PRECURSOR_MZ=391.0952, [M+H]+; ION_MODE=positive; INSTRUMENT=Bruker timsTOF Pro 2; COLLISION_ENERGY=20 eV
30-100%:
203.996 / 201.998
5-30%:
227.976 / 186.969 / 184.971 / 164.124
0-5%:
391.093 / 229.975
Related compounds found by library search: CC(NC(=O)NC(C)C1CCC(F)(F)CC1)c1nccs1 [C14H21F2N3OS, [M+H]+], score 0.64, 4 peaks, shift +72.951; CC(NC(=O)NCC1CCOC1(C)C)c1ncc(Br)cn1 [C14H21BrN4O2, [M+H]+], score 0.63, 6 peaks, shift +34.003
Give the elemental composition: C15H21BrF2N4O
Q: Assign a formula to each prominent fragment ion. 227.976 C7H7BrN3O+; 201.998 C6H9BrN3+; 184.971 C6H6BrN2+; 164.124 C8H16F2N+
Translate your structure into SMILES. CC(NC(=O)NC(C)C1CCC(F)(F)CC1)c1ncc(Br)cn1
